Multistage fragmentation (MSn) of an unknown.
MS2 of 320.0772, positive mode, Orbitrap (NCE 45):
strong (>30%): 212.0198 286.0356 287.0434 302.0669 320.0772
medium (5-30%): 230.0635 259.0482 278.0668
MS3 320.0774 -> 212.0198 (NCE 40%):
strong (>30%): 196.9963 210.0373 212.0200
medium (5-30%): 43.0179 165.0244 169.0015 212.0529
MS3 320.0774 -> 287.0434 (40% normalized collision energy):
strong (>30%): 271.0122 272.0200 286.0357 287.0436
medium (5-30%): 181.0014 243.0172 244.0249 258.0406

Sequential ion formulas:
C16H18NO2S2+ -(C7H8O)-> C9H10NOS2+
C16H18NO2S2+ -(CH5O)-> C15H13NOS2+
Q: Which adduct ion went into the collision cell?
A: [M+H]+
Q: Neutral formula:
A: C16H17NO2S2
Q: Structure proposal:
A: COc1ccc(-n2c(C)cc(SC)c(C(C)=O)c2=S)cc1
Q: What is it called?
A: 1-[1-(4-methoxyphenyl)-6-methyl-4-(methylsulfanyl)-2-thioxo-1,2-dihydro-3-pyridinyl]ethanone
